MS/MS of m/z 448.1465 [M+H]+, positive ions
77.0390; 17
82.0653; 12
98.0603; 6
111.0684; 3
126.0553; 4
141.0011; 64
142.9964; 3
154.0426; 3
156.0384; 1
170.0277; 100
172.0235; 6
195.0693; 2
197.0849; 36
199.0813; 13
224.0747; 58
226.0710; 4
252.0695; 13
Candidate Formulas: C22H23ClF5NO (+0.9 ppm), C13H28ClFN7O3PS (+1.7 ppm), C22H26ClN3O3S (+2.0 ppm), C21H23F2N5S2 (+6.6 ppm), C12H21ClF3N9O4 (+7.9 ppm); 237 CHNOPSFCl formulas within 10 ppm
Formula: C22H26ClN3O3S
Rdbe: 11
Smiles: O=C(C1CCN(S(=O)(=O)c2ccccc2)CC1)N1CCN(c2cccc(Cl)c2)CC1
Instrument: Bruker timsTOF Pro 2
Collision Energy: 40 eV
Ccs: 209.6
